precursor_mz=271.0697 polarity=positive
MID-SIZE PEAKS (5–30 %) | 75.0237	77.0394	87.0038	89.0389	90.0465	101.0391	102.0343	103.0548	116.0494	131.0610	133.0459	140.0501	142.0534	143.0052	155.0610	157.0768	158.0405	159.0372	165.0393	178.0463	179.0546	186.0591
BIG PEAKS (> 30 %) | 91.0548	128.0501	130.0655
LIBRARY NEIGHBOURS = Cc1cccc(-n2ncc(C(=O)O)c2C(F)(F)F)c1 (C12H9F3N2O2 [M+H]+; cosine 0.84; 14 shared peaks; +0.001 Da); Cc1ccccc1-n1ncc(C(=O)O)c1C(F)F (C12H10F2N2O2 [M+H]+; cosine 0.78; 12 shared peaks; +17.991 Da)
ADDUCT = [M+H]+
FORMULA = C12H9F3N2O2
FRAGMENTS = 186.0591 C11H7FN2+; 143.0052 C5HF2N2O+; 90.0465 C7H6+; 89.0389 C7H5+
SMILES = Cc1ccc(-n2ncc(C(=O)O)c2C(F)(F)F)cc1
INSTRUMENT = Bruker timsTOF Pro 2
COLLISION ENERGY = 60 eV
CCS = 152.3
